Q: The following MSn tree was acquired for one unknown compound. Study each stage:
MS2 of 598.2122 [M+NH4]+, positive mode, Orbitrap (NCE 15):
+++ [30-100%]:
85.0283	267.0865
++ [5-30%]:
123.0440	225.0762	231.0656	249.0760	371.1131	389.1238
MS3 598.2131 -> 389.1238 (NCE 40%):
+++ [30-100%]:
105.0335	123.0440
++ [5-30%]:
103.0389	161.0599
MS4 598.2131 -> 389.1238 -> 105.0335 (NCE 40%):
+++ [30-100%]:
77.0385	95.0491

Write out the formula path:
C27H36NO14+ -(C7H15NO6)-> C20H21O8+ -(C13H16O7)-> C7H5O+
Identify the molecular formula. C27H32O14
Class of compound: Organic oxygen compounds > Organooxygen compounds > Carbohydrates and carbohydrate conjugates
Deduced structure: O=C(OCC1OC(Oc2ccc(O)cc2COC(=O)C2(O)C(O)CCC(O)C2O)C(O)C(O)C1O)c1ccccc1
